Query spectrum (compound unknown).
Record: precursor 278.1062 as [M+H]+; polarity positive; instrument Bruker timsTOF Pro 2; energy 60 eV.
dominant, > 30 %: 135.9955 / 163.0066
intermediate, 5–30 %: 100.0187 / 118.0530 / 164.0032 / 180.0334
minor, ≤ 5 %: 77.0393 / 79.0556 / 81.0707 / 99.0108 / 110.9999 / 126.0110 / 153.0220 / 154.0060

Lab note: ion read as [M+H]+, so M = 278.1062 - 1.0073 = 277.0989 Da.
Considering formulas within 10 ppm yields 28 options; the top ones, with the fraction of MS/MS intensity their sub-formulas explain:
C14H16ClN3O +2.6 ppm, 100%
C12H15N5OS -2.9 ppm, 100%
C13H16N3O2P +3.3 ppm, 100%
Although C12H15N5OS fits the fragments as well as C14H16ClN3O does, the formula is C14H16ClN3O (+2.6 ppm, RDBE 8).
Fragment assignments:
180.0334 C8H7ClN3+, loss of C6H10O
163.0066 C8H4ClN2+, loss of C6H13NO
81.0707 C6H9+, loss of C8H8ClN3O
79.0556 C6H7+, loss of C8H10ClN3O
Substructures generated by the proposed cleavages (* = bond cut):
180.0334 *Nc1ncnc2cc(Cl)ccc12
163.0066 *c1ncnc2cc(Cl)ccc12
81.0707 *C1CCC(*)CC1
79.0556 *C1CCC(*)CC1
Assigned: 4-[(7-chloroquinazolin-4-yl)amino]cyclohexan-1-ol / C14H16ClN3O / OC1CCC(Nc2ncnc3cc(Cl)ccc23)CC1
